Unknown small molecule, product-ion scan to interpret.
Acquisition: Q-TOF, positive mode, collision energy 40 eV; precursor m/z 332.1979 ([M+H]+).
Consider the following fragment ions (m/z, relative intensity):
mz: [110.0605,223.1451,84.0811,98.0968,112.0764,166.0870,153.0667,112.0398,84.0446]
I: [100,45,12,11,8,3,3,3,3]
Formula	C18H25N3O3
Groups	amide; lactam; pyridine; piperidine
Name	1-ethyl-4-{4-[(3-methylpyridin-4-yl)oxy]piperidine-1-carbonyl}pyrrolidin-2-one
Smiles	CCN1CC(C(=O)N2CCC(Oc3ccncc3C)CC2)CC1=O
